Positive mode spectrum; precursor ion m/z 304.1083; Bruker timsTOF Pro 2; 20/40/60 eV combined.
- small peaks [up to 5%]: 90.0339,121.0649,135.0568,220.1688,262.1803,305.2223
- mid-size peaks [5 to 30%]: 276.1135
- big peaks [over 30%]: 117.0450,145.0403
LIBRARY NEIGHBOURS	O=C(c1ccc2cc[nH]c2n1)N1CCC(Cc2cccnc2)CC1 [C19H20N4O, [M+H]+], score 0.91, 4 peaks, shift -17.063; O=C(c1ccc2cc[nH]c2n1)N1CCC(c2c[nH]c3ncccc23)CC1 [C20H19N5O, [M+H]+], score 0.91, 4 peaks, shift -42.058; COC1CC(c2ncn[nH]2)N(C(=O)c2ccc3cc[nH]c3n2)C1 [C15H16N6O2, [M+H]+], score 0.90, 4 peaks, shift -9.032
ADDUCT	[M+H-NH3]+
NEUTRAL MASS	320.1273
FORMULA	C18H16N4O2
FRAGMENTS	276.1135 C17H14N3O+, 145.0403 C8H5N2O+, 117.0450 C7H5N2+
SMILES	NC(=O)C1Cc2ccccc2CN1C(=O)c1ccc2cc[nH]c2n1
